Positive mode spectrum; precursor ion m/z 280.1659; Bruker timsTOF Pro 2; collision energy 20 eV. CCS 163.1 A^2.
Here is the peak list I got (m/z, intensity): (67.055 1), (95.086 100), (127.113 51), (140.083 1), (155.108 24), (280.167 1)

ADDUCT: [M+H]+
NEUTRAL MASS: 279.1583
PRECURSOR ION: C14H22N3O3+
FRAGMENTS: 155.108 C9H15O2+; 127.113 C8H15O+; 95.086 C7H11+
FORMULA: C14H21N3O3
RDBE: 6
GROUPS: amide; methoxy
SMILES: C1CCC(CCOC)(C(=O)Nc2nccn(C)c2=O)C1
